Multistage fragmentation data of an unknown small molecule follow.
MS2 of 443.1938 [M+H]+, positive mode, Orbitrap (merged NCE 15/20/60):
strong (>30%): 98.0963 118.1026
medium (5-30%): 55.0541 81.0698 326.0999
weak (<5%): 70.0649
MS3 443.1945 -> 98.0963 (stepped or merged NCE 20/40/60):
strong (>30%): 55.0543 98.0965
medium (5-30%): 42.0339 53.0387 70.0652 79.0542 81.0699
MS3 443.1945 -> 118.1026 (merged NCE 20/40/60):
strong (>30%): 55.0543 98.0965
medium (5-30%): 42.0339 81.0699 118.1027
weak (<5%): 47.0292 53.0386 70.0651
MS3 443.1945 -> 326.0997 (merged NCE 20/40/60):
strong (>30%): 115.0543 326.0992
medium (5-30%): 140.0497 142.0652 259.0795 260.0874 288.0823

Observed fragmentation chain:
C25H26F3N2O2+ -(C19H14F3NO2)-> C6H12N+
C25H26F3N2O2+ -(C19H13F2NO2)-> C6H13FN+
C25H26F3N2O2+ -(C6H12FN)-> C19H14F2NO2+
{"formula": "C25H25F3N2O2", "smiles": "CC1Cc2c([nH]c3ccccc23)C(c2c(F)cc(C=CC(=O)O)cc2F)N1CC(C)(C)F"}
